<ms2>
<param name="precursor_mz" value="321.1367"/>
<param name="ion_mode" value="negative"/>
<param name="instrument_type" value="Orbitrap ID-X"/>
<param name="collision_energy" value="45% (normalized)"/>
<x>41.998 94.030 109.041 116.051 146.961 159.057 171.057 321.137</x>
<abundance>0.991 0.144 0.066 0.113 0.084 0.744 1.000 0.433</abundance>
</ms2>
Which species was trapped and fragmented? [M-H]-. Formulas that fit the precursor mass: C12H24Cl2N6 (+0.1 ppm), C18H18N4O2 (+3.1 ppm), C10H19F5N4O2 (+3.6 ppm); 20 CHNOPSFCl formulas within 5 ppm. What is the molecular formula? C18H18N4O2. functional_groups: amide, benzene ring, indole. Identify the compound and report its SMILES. Cc1ccc(=O)n(CC2CN(C(=O)c3ccc4cc[nH]c4c3)C2)n1.
